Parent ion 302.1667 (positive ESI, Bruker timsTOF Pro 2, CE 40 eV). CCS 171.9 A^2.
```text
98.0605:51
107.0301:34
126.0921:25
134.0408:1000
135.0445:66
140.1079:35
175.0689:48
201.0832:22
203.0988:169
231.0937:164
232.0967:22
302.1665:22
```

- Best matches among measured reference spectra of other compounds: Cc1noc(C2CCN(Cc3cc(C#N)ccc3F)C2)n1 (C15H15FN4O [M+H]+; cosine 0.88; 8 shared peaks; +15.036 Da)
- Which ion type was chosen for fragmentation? [M+H]+
- Candidate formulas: C17H20FN3O (+1.3 ppm), C9H24FN5O3S (+3.4 ppm), C17H23N3S (-6.1 ppm), C10H25FN3O4P (+9.1 ppm); 21 CHNOPSFCl formulas within 10 ppm
- Candidate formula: C17H20FN3O
- State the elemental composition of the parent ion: C17H21FN3O+
- RDBE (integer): 9
- Report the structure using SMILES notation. N#Cc1cc(F)ccc1CN1CCC(C(=O)N2CCCC2)C1
